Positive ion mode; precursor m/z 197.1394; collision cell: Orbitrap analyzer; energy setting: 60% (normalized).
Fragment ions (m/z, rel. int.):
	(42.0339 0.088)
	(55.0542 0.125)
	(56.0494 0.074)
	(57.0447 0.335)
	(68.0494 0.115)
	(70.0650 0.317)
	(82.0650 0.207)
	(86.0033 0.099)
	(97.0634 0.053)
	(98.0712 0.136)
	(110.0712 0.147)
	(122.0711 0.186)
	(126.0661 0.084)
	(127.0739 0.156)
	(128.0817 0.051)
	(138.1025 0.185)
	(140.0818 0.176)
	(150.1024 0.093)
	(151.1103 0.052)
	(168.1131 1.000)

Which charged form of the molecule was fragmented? [M+H]+. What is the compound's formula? C9H16N4O. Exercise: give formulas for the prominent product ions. 168.1131 C8H14N3O+, 140.0818 C6H10N3O+, 138.1025 C7H12N3+, 127.0739 C5H9N3O+, 122.0711 C6H8N3+, 110.0712 C5H8N3+, 82.0650 C5H8N+, 70.0650 C4H8N+. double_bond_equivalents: 4. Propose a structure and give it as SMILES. Cn1c(CO)nnc1C1CCCNC1.
